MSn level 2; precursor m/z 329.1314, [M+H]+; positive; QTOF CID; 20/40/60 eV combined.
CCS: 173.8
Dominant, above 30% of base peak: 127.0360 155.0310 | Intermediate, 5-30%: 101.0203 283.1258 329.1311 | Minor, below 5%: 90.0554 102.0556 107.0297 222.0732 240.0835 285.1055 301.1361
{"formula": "C15H18F2N2O4", "fragments": "283.1258 C14H17F2N2O2+; 222.0732 C12H10F2NO+; 155.0310 C8H5F2O+; 127.0360 C7H5F2+; 107.0297 C7H4F+", "groups": "carboxylic acid, amide, alcohol, tertiary amine, benzene ring, pyrrolidine, aryl fluoride", "smiles": "Cc1cc(F)c(C(=O)N2CC(O)C(N(C)CC(=O)O)C2)cc1F"}
